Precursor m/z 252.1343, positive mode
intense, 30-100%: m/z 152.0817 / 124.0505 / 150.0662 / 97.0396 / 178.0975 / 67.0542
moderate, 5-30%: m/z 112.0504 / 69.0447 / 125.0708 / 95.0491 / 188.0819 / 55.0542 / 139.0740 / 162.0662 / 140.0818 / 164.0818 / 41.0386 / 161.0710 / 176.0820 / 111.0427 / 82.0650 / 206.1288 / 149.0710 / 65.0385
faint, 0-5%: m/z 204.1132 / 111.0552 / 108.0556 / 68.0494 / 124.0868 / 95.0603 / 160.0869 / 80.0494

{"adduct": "[M+H]+", "formula": "C12H17N3O3", "fragments": "178.0975 C9H12N3O+; 152.0817 C7H10N3O+; 150.0662 C7H8N3O+; 124.0505 C5H6N3O+; 97.0396 C4H5N2O+", "smiles": "CCn1ccnc(N2CCC(C(=O)O)CC2)c1=O", "instrument": "Orbitrap ID-X", "collision_energy": "NCE 60%"}
